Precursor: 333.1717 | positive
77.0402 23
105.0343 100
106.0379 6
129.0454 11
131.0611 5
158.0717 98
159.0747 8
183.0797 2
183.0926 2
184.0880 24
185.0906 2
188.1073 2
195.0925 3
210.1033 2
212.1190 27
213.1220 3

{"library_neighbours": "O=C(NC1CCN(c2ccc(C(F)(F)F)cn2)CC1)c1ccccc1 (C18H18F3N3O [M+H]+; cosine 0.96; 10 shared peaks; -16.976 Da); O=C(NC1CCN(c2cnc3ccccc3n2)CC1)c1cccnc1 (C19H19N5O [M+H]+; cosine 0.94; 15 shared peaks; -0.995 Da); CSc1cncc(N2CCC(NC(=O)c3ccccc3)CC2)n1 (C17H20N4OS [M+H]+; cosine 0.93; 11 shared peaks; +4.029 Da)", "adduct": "[M+H]+", "neutral_mass": "332.1637", "candidate_formulas": "C13H26F2O7 (-0.7 ppm), C20H20N4O (+2.1 ppm), C16H25FO6 (+2.7 ppm); 41 CHNOPSFCl formulas within 10 ppm", "formula": "C20H20N4O", "fragments": "212.1190 C13H14N3+; 184.0880 C11H10N3+; 158.0717 C9H8N3+; 105.0343 C7H5O+; 77.0402 C6H5+", "smiles": "O=C(NC1CCN(c2cnc3ccccc3n2)CC1)c1ccccc1", "instrument": "Bruker timsTOF Pro 2", "collision_energy": "40 eV", "ccs": "182.6"}
